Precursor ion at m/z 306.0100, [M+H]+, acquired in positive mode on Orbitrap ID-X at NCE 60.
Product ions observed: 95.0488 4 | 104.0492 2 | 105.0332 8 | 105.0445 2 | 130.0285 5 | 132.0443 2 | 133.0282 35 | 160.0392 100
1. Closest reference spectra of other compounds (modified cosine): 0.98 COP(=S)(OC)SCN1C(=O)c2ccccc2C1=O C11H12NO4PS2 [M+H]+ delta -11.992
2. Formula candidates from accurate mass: C13H8ClN3O2S (+0.5 ppm), C7H12FNO7S2 (-3.9 ppm), C17H5FNO2P (-4.8 ppm), C11H13ClNO3PS (-4.9 ppm); 35 CHNOPSFCl formulas within 5 ppm
3. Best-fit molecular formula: C13H8ClN3O2S
4. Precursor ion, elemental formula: C13H9ClN3O2S+
5. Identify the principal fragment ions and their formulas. 160.0392 C9H6NO2+, 133.0282 C8H5O2+, 105.0332 C7H5O+
6. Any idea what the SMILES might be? O=C1c2ccccc2C(=O)N1CSc1ccc(Cl)nn1
